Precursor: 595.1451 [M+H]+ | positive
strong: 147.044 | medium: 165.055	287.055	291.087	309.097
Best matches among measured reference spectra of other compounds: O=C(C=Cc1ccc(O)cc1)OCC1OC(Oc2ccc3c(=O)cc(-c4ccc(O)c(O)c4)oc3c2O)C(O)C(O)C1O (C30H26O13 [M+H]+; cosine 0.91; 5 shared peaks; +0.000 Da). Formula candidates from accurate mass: C22H33Cl2F4N4O2PS (+0.5 ppm), C30H26O13 (+0.8 ppm), C22H37Cl2FN2O7S2 (-4.2 ppm), C30H22F4N4O3S (+5.0 ppm); 472 CHNOPSFCl formulas within 5 ppm. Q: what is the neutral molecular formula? C30H26O13. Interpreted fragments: 309.097 C15H17O7+, 287.055 C15H11O6+, 147.044 C9H7O2+. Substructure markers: 147.044 = coumaroyl acylium. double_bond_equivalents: 18. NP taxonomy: Shikimates and Phenylpropanoids > Flavonoids > Flavonols. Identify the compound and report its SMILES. O=C(C=Cc1ccc(O)cc1)OCC1OC(Oc2c(-c3ccc(O)cc3)oc3cc(O)cc(O)c3c2=O)C(O)C(O)C1O. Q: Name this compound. Tiliroside. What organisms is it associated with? Quercus ilex, Phlomoides spectabilis and others. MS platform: Orbitrap ID-X. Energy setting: NCE 15%.
